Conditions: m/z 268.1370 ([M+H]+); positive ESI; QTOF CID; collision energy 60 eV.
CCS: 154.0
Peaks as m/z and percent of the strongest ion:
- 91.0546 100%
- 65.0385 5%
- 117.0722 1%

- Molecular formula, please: C14H21NO2S
- Moieties: sulfonamide; benzene ring
- Output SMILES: O=S(=O)(CCC1CC1)NCCCc1ccccc1
- What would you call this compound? 2-cyclopropyl-N-(3-phenylpropyl)ethane-1-sulfonamide
